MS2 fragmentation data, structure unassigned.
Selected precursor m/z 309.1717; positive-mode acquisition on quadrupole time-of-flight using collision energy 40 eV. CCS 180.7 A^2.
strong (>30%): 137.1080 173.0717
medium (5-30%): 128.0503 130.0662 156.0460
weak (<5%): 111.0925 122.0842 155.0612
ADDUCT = [M+H]+
FORMULA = C18H20N4O
GROUPS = amide, benzene ring, pyridine, pyrazole
SMILES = CC(NC(=O)c1cccc2ncccc12)c1c(C)nn(C)c1C
